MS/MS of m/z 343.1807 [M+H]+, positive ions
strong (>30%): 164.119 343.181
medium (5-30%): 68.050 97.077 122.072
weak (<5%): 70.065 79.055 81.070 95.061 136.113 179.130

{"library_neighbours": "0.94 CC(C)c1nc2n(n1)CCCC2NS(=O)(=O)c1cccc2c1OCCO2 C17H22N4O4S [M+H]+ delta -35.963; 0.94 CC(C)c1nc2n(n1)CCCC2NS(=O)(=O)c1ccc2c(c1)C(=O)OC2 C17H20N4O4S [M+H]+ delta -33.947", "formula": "C15H26N4O3S", "smiles": "CC(C)c1nc2n(n1)CCCC2NS(=O)(=O)CC1CCCCO1", "name": "1-(oxan-2-yl)-N-[2-(propan-2-yl)-5H,6H,7H,8H-[1,2,4]triazolo[1,5-a]pyridin-8-yl]methanesulfonamide", "instrument": "Bruker timsTOF Pro 2", "collision_energy": "20/40/60 eV combined", "ccs": "180.5"}
